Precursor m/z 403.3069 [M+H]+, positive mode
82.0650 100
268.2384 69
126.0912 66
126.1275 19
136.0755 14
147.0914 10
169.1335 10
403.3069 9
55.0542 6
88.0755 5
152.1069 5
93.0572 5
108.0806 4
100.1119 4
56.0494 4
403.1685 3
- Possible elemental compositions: C23H38N4O2 (+0.4 ppm), C13H36F2N10O2 (+1.4 ppm), C20H39FN4O3 (-2.5 ppm); 11 CHNOPSFCl formulas within 5 ppm
- Determine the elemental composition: C23H38N4O2
- SMILES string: Cc1[nH]c(C(=O)N2CCC(CC(=O)NCCN3CCCCCC3)CC2)c(C)c1C
- MS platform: Orbitrap ID-X, MSn scans merged into one pseudo-MS2
- CE: merged NCE 20/30/40/60
